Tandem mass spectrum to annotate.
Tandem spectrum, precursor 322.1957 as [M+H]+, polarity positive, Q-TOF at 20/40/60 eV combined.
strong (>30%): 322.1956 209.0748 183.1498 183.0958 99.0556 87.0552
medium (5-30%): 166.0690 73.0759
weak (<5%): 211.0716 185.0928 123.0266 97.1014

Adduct [M+H]+ -> M = 322.1957 - 1.0073 = 321.1884 Da
Mass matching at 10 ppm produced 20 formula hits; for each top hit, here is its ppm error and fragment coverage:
C14H28FN3O2S -0.6 ppm, 72%
C17H27N3OS +2.9 ppm, 98%
C13H27N3O6 -4.9 ppm, 52%
C14H25F2N3O3 +6.3 ppm, 53%
Formula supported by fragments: C17H27N3OS, +2.9 ppm, RDBE 6.
Taking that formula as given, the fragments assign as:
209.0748 C10H13N2OS+, loss of C7H15N
183.1498 C10H19N2O+, loss of C7H9NS
183.0958 C9H15N2S+, loss of C8H13NO
166.0690 C9H12NS+, loss of C8H16N2O
99.0556 C4H7N2O+, loss of C13H21NS
87.0552 C3H7N2O+, loss of C14H21NS
73.0759 C3H9N2+, loss of C14H19NOS
Proposed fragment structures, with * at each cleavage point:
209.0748 *C(=O)NCCN1CCc2sccc2C1
183.1498 *CCNC(=O)NC1CCC(C)CC1
183.0958 *NCCN1CCc2sccc2C1
166.0690 *CCN1CCc2sccc2C1
Answer: C17H27N3OS, CC1CCC(NC(=O)NCCN2CCc3sccc3C2)CC1
